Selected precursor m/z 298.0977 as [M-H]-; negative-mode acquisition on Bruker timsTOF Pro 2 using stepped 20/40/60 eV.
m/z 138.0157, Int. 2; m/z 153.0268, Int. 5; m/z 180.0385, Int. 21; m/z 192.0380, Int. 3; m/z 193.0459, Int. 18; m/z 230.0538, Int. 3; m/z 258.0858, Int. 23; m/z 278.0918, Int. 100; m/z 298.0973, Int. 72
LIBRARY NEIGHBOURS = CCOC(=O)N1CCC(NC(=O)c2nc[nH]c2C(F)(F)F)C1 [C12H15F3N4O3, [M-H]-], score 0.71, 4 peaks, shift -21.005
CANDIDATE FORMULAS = C14H13F4N3 (+1.4 ppm), C10H22ClN3O3S (-6.9 ppm), C8H16ClF2N7O (-7.7 ppm), C11H22FNO3S2 (+8.2 ppm); 33 CHNOPSFCl formulas within 10 ppm
FORMULA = C14H13F4N3
FRAGMENTS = 278.0918 C14H11F3N3-; 258.0858 C14H10F2N3-; 230.0538 C12H6F2N3-; 180.0385 C8H4F2N3-
NEUTRAL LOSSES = FH (hydrogen fluoride) to 278.0918
GROUPS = benzene ring, aryl fluoride
SMILES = Fc1cc2ncc(NCC3CCCC3(F)F)nc2cc1F
NAME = N-[(2,2-difluorocyclopentyl)methyl]-6,7-difluoroquinoxalin-2-amine
